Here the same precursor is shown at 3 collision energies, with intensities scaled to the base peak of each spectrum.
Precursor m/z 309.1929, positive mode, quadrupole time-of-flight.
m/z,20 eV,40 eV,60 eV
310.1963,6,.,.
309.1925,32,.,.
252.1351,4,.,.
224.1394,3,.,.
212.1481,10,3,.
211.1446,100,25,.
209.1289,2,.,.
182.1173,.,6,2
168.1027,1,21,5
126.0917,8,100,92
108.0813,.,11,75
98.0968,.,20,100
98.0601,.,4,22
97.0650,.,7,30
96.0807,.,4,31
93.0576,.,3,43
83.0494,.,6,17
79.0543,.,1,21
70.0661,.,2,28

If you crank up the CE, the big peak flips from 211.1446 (C11H19N2O2+) to 98.0968 (C6H12N+).
{"adduct": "[M+H]+", "fragments": "211.1446 C11H19N2O2+; 168.1027 C9H14NO2+; 126.0917 C7H12NO+; 108.0813 C7H10N+; 98.0968 C6H12N+; 98.0601 C5H8NO+; 97.0650 C6H9O+; 96.0807 C6H10N+", "formula": "C15H24N4O3", "smiles": "CCc1nc(CN2CCC(C(O)C(=O)NC3CC3)CC2)no1"}
